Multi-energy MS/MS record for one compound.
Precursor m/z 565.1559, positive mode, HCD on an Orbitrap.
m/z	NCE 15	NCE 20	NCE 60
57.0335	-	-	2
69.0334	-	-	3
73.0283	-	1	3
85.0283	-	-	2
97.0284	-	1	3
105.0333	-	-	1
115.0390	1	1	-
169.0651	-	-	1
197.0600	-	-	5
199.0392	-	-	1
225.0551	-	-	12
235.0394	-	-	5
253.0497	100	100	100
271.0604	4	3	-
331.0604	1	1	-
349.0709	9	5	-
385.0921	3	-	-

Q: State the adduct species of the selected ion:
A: [M+H]+
Q: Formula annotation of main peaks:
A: 253.0497 C15H9O4+; 225.0551 C14H9O3+
Q: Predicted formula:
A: C26H28O14
Q: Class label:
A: Anthraquinones
Q: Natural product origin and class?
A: Polyketides > Polycyclic aromatic polyketides
Q: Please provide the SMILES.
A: O=C1c2ccccc2C(=O)c2c1cc(OC1OC(COC3OCC(O)C(O)C3O)C(O)C(O)C1O)c(CO)c2O
Q: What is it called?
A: Lucidin-3-O-primveroside
Q: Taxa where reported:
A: Rubia tinctorum, Rubia yunnanensis, Rubia wallichiana, Rubia argyi and 6 more
